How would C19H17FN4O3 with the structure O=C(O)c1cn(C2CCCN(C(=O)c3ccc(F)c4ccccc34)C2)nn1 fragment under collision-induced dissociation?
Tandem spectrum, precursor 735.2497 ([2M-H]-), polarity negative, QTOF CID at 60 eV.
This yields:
strong (>30%): 212.052 [C13H7FNO-]
medium (5-30%): 269.110 267.094 254.099 [C16H13FNO-] 252.082 214.066 202.067 [C12H9FNO-] 200.052 [C12H7FNO-] 145.046 [C10H6F-] 123.056
weak (<5%): 293.109 267.130 149.072 [C8H9N2O-]
CCS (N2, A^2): 251.1
